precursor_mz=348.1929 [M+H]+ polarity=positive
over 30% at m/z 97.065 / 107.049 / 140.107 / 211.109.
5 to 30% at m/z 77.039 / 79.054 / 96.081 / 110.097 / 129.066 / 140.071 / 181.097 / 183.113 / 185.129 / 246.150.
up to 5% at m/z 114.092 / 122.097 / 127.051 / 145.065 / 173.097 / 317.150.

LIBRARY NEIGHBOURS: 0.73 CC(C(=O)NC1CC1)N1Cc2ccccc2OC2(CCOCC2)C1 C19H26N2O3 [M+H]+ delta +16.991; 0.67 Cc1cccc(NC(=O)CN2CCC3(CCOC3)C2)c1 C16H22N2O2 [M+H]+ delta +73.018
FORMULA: C18H25N3O4
FRAGMENTS: 246.150 C15H20NO2+; 211.109 C10H15N2O3+; 185.129 C9H17N2O2+; 183.113 C9H15N2O2+; 140.107 C8H14NO+; 140.071 C7H10NO2+; 107.049 C7H7O+; 97.065 C6H9O+
SMILES: O1CCC2(CC1)CN(C(C)C(=O)NC(=O)NC)Cc1ccccc1O2
NAME: 1-(2-{4,5-dihydro-3H-spiro[1,4-benzoxazepine-2,4'-oxan]-4-yl}propanoyl)-3-methylurea
INSTRUMENT: Bruker timsTOF Pro 2
COLLISION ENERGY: 40 eV
